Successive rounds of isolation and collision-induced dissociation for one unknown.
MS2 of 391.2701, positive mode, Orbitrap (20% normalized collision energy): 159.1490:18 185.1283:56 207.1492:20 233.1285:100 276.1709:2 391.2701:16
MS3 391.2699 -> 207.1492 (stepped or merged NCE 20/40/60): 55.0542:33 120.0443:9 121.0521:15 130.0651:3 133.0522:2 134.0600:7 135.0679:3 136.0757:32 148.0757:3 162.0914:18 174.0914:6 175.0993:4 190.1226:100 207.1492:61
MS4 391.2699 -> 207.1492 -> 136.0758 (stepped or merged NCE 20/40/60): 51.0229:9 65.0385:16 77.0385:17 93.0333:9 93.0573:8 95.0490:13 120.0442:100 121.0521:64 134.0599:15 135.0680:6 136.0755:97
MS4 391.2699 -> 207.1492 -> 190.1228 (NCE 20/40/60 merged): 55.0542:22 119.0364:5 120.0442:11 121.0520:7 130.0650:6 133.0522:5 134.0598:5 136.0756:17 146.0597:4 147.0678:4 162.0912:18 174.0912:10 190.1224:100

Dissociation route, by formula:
C21H35N4O3+ -(C9H16N2O2)-> C12H19N2O+ -(C4H9N)-> C8H10NO+
C21H35N4O3+ -(C9H16N2O2)-> C12H19N2O+ -(H3N)-> C12H16NO+
adduct: [M+H]+
formula: C21H34N4O3
smiles: C(=O)(NCCN1CCOC(C)(C)C1)NC1CCN(c2ccccc2OC)CC1
